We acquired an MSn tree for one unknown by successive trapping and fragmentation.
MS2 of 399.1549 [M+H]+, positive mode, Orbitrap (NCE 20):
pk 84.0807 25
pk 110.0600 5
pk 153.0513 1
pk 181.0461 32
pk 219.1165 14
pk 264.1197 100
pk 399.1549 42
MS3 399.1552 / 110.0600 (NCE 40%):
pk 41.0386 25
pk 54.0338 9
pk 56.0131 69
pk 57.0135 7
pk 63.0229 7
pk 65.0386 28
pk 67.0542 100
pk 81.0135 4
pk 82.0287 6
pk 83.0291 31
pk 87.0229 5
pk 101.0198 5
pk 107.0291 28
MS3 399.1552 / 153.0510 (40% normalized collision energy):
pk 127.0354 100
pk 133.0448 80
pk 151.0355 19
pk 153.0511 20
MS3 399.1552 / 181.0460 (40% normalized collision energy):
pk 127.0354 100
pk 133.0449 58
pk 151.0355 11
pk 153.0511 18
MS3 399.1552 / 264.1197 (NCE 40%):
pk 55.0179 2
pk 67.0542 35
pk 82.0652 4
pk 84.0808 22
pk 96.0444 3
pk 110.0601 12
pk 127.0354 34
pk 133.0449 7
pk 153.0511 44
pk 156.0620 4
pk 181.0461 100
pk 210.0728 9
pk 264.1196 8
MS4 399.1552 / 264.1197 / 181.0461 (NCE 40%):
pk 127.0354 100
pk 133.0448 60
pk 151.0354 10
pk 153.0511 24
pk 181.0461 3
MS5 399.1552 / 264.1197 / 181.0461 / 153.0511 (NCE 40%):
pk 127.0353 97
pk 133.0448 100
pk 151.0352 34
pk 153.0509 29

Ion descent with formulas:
C19H25F2N2O3S+, minus C13H17F2NO2S gives C6H8NO+
C19H25F2N2O3S+, minus C10H18N2O3S gives C9H7F2+
C19H25F2N2O3S+, minus C9H18N2O2S gives C10H7F2O+
C19H25F2N2O3S+, minus C4H9NO2S gives C15H16F2NO+, minus C5H9N gives C10H7F2O+, minus CO gives C9H7F2+
Formula	C19H24F2N2O3S
Smiles	O=C(C1CC1c1c(F)cccc1F)N1CCC(N2CCS(=O)(=O)CC2)CC1
